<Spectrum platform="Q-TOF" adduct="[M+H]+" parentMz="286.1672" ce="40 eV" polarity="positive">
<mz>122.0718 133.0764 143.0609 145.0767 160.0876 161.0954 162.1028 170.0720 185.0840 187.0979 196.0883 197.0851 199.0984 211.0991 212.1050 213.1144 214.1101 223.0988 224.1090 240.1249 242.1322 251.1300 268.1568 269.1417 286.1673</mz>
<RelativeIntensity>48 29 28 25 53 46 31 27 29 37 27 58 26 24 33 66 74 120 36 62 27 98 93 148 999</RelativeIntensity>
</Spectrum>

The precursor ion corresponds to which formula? C15H20N5O+. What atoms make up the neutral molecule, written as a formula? C15H19N5O. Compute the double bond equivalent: 9. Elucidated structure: Cc1cc(-c2cnc(N3CCCC(O)C3)nc2)cnc1N. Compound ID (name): 1-[5-(6-amino-5-methylpyridin-3-yl)pyrimidin-2-yl]piperidin-3-ol.
